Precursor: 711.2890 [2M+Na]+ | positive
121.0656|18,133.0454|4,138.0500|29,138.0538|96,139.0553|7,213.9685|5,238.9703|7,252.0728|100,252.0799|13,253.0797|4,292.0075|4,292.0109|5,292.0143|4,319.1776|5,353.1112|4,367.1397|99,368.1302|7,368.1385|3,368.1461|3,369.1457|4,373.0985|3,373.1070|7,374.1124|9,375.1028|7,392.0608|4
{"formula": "C17H20N4O4", "fragments": "121.0656 C8H9O+", "groups": "carboxylic acid, methoxy, urea, benzene ring, pyrrolidine, pyrazole", "smiles": "COc1ccc(Cn2ccc(NC(=O)N3CCC(C(=O)O)C3)n2)cc1", "instrument": "Bruker timsTOF Pro 2", "collision_energy": "60 eV", "ccs": "245.6"}
